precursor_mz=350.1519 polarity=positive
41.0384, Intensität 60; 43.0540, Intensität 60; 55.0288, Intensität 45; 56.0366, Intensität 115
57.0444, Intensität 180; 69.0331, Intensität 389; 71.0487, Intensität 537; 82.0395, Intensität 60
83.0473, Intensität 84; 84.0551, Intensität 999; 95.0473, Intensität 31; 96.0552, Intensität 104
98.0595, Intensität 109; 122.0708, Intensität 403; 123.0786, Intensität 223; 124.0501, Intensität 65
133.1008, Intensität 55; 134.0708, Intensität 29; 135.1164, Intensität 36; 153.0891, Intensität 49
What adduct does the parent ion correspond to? [M+H]+. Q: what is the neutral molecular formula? C17H23N3O3S. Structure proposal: Cc1cc(C)c(C)c(S(=O)(=O)Nc2cnn(C3CCOC3)c2)c1C. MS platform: Orbitrap ID-X. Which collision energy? NCE 60.
